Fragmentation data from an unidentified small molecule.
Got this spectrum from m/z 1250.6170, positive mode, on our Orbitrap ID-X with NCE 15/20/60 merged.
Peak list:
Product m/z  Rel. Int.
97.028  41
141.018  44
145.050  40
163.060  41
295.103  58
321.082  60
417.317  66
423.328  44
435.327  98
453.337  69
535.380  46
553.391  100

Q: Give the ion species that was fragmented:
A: [M+NH4]+
Q: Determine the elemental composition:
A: C59H92O27
Q: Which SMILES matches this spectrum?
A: C12(CO)C(CC(C)(C)C(OC(=O)C(C)=CC)C1OC(C)=O)C1=CCC3C4(C)CCC(OC5OC(C(=O)O)C(O)C(OC6OCC(O)C(OC7OCC(O)C(O)C7O)C6O)C5OC5OC(CO)C(O)C(O)C5O)C(C)(C)C4CCC3(C)C1(C)C(O)C2O
